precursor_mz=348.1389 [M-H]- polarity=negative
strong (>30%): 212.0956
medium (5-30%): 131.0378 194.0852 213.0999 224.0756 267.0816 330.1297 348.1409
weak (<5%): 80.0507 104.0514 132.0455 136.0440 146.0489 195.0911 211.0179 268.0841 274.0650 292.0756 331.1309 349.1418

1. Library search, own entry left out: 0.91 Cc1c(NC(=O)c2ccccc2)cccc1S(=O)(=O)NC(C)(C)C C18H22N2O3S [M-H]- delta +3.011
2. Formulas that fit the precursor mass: C17H23N3O3S (+0.5 ppm), C17H21ClFN5 (-2.2 ppm), C14H24FN3O4S (-2.8 ppm), C10H17F6N7 (+3.5 ppm), C14H22ClF2N5O (-5.5 ppm); 60 CHNOPSFCl formulas within 10 ppm
3. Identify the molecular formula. C17H23N3O3S
4. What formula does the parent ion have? C17H22N3O3S-
5. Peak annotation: 330.1297 C17H20N3O2S-, 267.0816 C12H15N2O3S-, 212.0956 C13H12N2O-
6. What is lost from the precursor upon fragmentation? H2O (water) to 330.1297
7. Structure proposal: c1ccn(C)c1C(=O)Nc1cccc(S(=O)(=O)NC(C)(C)C)c1C
8. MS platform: Bruker timsTOF Pro 2
9. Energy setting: 40 eV
10. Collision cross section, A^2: 184.1
